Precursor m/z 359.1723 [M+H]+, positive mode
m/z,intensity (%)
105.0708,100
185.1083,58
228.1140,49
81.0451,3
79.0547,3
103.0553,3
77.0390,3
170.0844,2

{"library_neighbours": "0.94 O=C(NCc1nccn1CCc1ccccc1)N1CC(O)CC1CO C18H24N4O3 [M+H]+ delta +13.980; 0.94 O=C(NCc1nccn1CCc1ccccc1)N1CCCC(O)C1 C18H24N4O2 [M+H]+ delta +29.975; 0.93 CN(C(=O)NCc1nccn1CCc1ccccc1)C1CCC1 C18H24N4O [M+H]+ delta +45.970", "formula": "C18H22N4O4", "smiles": "c1cn(CCc2ccccc2)c(CNC(=O)N2CCOC(C(=O)O)C2)n1", "instrument": "Bruker timsTOF Pro 2", "collision_energy": "40 eV", "ccs": "179.8"}
